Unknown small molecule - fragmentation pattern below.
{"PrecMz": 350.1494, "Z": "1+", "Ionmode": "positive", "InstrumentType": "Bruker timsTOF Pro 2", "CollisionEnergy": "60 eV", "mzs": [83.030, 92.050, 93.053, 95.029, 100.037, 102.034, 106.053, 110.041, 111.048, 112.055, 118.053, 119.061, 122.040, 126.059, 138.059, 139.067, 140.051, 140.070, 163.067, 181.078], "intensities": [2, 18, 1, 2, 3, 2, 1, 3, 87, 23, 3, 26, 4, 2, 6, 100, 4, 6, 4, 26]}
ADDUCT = [M+H]+
NEUTRAL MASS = 349.1413
PRECURSOR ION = C15H20F4N3O2+
FRAGMENTS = 163.067 C9H8FN2+, 122.040 C7H5FN+, 111.048 C6H6FN+, 110.041 C6H5FN+, 100.037 C2H5F3N+, 92.050 C6H6N+
FORMULA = C15H19F4N3O2
RDBE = 6
GROUPS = amide; aniline nitrogen; benzene ring; trifluoromethyl; aryl fluoride
NAME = 2-[(5-acetamido-2-fluorophenyl)amino]-N-(propan-2-yl)-N-(2,2,2-trifluoroethyl)acetamide
SMILES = CC(=O)Nc1ccc(F)c(NCC(=O)N(CC(F)(F)F)C(C)C)c1
